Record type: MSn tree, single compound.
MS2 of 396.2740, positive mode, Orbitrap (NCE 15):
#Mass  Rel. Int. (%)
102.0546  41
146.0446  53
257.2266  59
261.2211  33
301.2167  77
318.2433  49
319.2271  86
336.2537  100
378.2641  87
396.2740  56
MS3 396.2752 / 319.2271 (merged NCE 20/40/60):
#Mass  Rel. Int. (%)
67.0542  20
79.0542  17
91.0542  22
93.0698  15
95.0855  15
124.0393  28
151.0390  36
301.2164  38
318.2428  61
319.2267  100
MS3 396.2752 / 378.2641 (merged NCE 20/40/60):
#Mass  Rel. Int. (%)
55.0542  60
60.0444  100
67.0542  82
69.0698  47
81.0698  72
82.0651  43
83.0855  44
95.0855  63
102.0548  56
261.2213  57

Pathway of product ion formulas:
C22H38NO5+, minus C2H7NO2 gives C20H31O3+
C22H38NO5+, minus H2O gives C22H36NO4+
{"adduct": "[M+H-2H2O]+", "formula": "C22H41NO7", "smiles": "CCCCCCC(O)CCCCCCC=CC(O)C(OC(C)=O)C(O)C(N)C(=O)O", "name": "Fumifungin", "reported_from": "Aspergillus fumigatus"}
